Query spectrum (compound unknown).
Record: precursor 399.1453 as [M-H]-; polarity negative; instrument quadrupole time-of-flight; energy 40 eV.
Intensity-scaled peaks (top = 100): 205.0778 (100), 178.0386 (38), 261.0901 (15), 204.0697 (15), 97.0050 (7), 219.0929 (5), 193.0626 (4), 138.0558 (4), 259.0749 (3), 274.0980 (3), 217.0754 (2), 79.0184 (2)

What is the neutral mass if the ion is [M-H]-? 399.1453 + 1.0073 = 400.1526 Da.
135 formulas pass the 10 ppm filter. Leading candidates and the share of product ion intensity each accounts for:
C17H21N8O2P +0.2 ppm, 100%
C18H21ClN8O -0.3 ppm, 100%
C13H18F2N10O3 -1.4 ppm, 100%
C23H20N4O3 -2.4 ppm, 100%
Candidate C23H20N4O3 preferred (-2.4 ppm, RDBE 16); candidates such as C17H21N8O2P achieve the same coverage only with more heteroatom kinds.
Product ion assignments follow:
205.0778 C14H9N2-, loss of C9H10N2O3
204.0697 C14H8N2-, loss of C9H11N2O3
193.0626 C9H9N2O3-, loss of C14H10N2
178.0386 C8H6N2O3-, loss of C15H13N2
138.0558 C7H8NO2-, loss of C16H11N3O
Matched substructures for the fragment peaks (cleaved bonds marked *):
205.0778 *c1cc(-c2cccnc2)nc2ccccc12
204.0697 *c1cc(-c2cccnc2)nc2ccccc12
193.0626 *C(=O)N(C)CC(=O)NCc1ccco1
178.0386 *C(=O)N(*)CC(=O)NCc1ccco1
These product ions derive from c1cccc2c(C(=O)N(C)CC(=O)NCc3ccco3)cc(-c3cccnc3)nc12, molecular formula C23H20N4O3.
